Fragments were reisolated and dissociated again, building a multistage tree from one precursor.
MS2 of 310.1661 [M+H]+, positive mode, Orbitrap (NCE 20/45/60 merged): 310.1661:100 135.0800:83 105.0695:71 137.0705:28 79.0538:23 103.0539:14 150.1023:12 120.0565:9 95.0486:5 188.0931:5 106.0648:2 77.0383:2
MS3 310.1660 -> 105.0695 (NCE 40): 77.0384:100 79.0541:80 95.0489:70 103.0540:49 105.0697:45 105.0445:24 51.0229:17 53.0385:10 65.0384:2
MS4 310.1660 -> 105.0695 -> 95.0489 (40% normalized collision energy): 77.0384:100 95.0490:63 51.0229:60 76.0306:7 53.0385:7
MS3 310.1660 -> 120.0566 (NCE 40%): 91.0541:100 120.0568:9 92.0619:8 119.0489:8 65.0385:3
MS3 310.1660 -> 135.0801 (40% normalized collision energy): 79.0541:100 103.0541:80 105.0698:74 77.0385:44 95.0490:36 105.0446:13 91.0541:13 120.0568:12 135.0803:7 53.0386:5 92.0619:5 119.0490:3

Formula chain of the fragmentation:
C17H20N5O+ -(C9H11N5O)-> C8H9+
C17H20N5O+ -(C9H12N5)-> C8H8O+
C17H20N5O+ -(C8H9N5)-> C9H11O+
Neutral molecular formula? C17H19N5O
Proposed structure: COc1ccccc1CCNc1cc(-n2cc(C)cn2)ncn1
Molecule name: N-[2-(2-methoxyphenyl)ethyl]-6-(4-methyl-1H-pyrazol-1-yl)pyrimidin-4-amine
